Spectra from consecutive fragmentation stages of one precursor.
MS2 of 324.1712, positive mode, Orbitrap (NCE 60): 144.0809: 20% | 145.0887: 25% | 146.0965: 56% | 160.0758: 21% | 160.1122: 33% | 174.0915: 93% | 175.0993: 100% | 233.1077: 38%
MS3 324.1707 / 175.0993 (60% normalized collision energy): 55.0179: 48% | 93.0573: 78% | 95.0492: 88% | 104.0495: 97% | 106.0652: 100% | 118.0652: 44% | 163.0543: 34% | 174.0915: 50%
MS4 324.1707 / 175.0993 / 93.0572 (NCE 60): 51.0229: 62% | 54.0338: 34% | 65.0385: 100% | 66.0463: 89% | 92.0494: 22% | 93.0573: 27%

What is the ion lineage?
C19H22N3O2+, minus C8H9N2O gives C11H13NO+, minus C5H6O gives C6H7N+
- What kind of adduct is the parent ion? [M+H]+
- MolecularFormula: C19H21N3O2
- Structure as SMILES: Cc1ccc(NC2CCCN(c3ccccc3)C2=O)cc1C(N)=O
